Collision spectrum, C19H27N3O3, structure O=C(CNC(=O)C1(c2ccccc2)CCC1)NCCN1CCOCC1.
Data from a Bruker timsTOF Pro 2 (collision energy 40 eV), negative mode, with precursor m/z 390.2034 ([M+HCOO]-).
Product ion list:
**MAJOR (over 30%)** 212.103
**MODERATE (5 to 30%)** 184.111	212.110	344.200
